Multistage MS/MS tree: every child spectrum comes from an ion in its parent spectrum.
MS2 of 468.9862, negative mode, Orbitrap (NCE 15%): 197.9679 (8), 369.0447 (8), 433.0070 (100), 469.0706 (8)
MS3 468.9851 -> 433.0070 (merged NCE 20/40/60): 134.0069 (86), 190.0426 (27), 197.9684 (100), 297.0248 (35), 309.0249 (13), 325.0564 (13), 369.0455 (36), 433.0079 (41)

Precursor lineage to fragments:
C19H15Cl2N2O4S2- -(ClH)-> C19H14ClN2O4S2-
ADDUCT: [M+Cl]-
FORMULA: C19H15ClN2O4S2
CLASS: Organoheterocyclic compounds / Benzothiazoles
SMILES: O=C(O)CCCc1cc2cc(Cl)ccc2n1S(=O)(=O)c1ccc2ncsc2c1
NAME: Lanifibranor
